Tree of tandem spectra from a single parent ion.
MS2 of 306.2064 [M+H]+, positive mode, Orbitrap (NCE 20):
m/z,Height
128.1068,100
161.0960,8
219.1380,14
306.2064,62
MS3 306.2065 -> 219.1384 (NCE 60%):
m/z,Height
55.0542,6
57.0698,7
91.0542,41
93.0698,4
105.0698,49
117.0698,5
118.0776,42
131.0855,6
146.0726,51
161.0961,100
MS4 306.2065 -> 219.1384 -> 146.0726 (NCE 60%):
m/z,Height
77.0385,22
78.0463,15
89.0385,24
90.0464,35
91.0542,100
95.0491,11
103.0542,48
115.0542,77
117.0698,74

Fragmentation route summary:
C18H28NO3+ -(C4H9NO)-> C14H19O2+ -(C4H9O)-> C10H10O+
Which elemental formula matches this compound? C18H27NO3
Molecular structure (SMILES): C1CN(CC(C)OC(=O)c2ccc(C(C)(C)C)cc2)CCO1
Identify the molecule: 1-(morpholin-4-yl)propan-2-yl 4-tert-butylbenzoate
